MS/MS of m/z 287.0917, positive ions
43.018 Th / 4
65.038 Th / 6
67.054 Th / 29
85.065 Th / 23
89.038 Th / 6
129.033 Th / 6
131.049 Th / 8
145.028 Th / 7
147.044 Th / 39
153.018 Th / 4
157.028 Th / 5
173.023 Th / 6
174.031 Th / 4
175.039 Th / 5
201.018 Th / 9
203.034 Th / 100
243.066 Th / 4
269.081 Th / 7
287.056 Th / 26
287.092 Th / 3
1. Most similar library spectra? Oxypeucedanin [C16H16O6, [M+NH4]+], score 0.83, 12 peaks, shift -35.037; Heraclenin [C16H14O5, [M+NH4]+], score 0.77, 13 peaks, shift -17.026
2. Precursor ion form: [M+H-H2O]+
3. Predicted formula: C16H16O6
4. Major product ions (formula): 203.034 C11H7O4+; 85.065 C5H9O+; 67.054 C5H7+
5. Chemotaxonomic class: Phenylpropanoids and polyketides > Coumarins and derivatives > Furanocoumarins
6. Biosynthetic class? Shikimates and Phenylpropanoids; Coumarins; Furocoumarins
7. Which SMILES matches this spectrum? CC(C)(O)C(O)COc1c2occc2cc2ccc(=O)oc12
8. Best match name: Heraclenol
9. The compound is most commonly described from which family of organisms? Rutaceae
10. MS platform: Orbitrap ID-X
11. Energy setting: NCE 20/30/60 merged
